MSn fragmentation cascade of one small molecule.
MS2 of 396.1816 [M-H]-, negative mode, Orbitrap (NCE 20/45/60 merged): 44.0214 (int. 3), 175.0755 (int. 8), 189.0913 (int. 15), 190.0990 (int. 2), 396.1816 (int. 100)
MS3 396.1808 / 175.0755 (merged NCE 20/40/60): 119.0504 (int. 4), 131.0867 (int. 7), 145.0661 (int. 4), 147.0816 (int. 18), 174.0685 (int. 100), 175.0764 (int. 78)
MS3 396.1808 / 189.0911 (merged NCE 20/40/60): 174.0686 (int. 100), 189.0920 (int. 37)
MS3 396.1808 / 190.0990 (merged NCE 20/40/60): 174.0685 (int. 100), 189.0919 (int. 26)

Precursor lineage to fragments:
C23H26NO5-, minus C12H15NO3 gives C11H11O2-
C23H26NO5-, minus C11H13NO3 gives C12H13O2-
C23H26NO5-, minus C11H12NO3 gives C12H14O2-
{"formula": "C23H27NO5", "smiles": "O(C)c1cc(C2(C(=O)Nc3ccc(C(=O)OCC)cc3)CCCC2)ccc1OC"}
